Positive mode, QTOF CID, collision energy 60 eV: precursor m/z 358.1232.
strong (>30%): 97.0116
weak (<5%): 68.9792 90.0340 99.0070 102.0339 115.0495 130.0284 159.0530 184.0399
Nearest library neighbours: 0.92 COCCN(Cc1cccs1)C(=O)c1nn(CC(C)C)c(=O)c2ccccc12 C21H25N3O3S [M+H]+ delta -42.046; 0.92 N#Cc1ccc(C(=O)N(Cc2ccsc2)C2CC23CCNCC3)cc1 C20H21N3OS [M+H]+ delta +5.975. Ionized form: [M+H]+. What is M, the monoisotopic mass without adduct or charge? 357.1147. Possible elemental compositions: C18H19N3O3S (+3.4 ppm), C8H20ClF4N7S (+9.4 ppm), C18H16FN3O4 (+9.6 ppm); 83 CHNOPSFCl formulas within 10 ppm. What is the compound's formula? C18H19N3O3S. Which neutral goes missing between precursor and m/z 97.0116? C13H15N3O3. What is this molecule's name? N-(2-methoxyethyl)-3-methyl-4-oxo-N-[(thiophen-2-yl)methyl]-3,4-dihydrophthalazine-1-carboxamide. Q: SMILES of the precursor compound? COCCN(Cc1cccs1)C(=O)c1nn(C)c(=O)c2ccccc12.
